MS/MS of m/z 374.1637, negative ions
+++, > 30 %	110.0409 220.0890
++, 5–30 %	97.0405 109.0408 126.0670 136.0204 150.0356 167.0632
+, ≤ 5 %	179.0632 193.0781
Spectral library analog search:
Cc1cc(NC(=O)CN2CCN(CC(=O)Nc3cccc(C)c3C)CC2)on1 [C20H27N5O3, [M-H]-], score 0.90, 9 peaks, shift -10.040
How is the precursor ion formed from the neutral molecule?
[M-H]-
exact_mass_neutral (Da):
375.1707
Proposed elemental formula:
C18H22FN5O3
How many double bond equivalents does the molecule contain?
10
Structure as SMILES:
o1nc(C)cc1NC(=O)CN1CCN(CC(=O)Nc2ccc(F)cc2)CC1
What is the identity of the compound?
2-(4-{[(4-fluorophenyl)carbamoyl]methyl}piperazin-1-yl)-N-(3-methyl-1,2-oxazol-5-yl)acetamide
MS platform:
Bruker timsTOF Pro 2
Energy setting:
60 eV
CCS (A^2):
190.5
